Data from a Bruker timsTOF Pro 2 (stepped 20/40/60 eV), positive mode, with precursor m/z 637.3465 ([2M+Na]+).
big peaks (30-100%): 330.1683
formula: C17H25NO4
precursor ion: C34H50N2NaO8+
